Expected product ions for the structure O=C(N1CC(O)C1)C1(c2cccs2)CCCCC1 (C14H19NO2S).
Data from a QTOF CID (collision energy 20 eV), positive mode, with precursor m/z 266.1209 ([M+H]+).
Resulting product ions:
74.0602 3
97.0110 9
100.0397 9
165.0740 100
167.0710 5
182.1183 8
266.1216 73
Ion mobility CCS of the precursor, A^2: 158.1
